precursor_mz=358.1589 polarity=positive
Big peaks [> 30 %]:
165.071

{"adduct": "[M+H]+", "neutral_mass": "357.1511", "formula": "C19H23N3O2S", "smiles": "CN(C)S(=O)(=O)N1CCN(C2c3ccccc3-c3ccccc32)CC1", "instrument": "Bruker timsTOF Pro 2", "collision_energy": "40 eV", "ccs": "178.6"}
